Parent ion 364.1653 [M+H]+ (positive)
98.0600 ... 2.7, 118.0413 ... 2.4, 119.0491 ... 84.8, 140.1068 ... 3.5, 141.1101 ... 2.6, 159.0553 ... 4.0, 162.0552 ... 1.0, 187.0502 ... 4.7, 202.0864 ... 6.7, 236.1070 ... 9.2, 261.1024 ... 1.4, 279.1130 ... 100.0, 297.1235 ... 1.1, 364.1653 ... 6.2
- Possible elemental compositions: C21H21N3O3 (-0.7 ppm), C13H25N5O5S (+1.1 ppm), C14H21N9OS (-2.6 ppm); 31 CHNOPSFCl formulas within 5 ppm
- Assigned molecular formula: C21H21N3O3
- Which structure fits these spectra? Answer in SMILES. O=C(Nc1ccc2c(c1)C(=O)NCC2)c1ccc(CN2CCCC2=O)cc1
- Which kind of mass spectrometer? Orbitrap ID-X
- Energy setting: NCE 30
